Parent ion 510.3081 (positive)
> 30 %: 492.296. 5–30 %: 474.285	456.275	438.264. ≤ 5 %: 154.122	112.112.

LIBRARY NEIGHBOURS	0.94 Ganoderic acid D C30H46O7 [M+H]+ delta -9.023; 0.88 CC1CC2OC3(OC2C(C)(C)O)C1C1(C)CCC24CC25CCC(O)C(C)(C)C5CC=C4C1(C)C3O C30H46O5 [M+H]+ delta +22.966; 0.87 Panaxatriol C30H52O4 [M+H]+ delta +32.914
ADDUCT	[M+H]+
NEUTRAL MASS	509.2989
CANDIDATE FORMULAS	C31H38F3N3 (-1.9 ppm), C23H39F4N5O3 (+3.8 ppm), C27H43NO8 (+3.8 ppm); 57 CHNOPSFCl formulas within 5 ppm
FORMULA	C27H43NO8
NEUTRAL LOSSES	H2O (water) to 492.296; H4O2 (two waters) to 474.285
SMILES	C1C2C(C(O)C(O)C3(O)C2CC24OC5(O)C(O)CCC2(C)C5CC(O)C34)C(C)(O)C2CCC(C)CN12
NAME	Germine
INSTRUMENT	Orbitrap ID-X
COLLISION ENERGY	NCE 60%
